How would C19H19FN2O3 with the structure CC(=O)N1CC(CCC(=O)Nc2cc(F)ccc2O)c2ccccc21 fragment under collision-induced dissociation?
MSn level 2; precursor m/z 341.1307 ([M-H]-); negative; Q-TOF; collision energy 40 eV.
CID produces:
big peaks at m/z 126.036.
mid-size peaks at m/z 125.029.
Ion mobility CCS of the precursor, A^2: 178.1
